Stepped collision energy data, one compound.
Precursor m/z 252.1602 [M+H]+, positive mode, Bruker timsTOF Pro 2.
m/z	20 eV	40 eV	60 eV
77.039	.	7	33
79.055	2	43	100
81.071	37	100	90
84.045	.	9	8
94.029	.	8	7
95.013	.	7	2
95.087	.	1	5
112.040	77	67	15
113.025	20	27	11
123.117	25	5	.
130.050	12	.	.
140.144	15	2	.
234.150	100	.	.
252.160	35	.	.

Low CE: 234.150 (C14H20NO2+) most intense. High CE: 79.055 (C6H7+) most intense.
Q: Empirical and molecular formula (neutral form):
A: C14H21NO3
Q: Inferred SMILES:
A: O=C(O)C1CC1C(=O)NC1CCCC(C2CC2)C1
